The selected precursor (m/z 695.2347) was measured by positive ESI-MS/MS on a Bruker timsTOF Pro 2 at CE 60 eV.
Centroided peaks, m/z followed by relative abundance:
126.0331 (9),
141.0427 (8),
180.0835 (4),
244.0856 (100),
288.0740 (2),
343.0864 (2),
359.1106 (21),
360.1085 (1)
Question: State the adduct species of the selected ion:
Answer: [2M+Na]+
Question: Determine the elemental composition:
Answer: C18H16N4O3
Question: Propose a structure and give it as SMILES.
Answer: CN(CC(=O)O)C(=O)c1nc(-c2ccccc2)n(-c2ccccc2)n1
Question: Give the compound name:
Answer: 2-[1-(1,5-diphenyl-1H-1,2,4-triazol-3-yl)-N-methylformamido]acetic acid
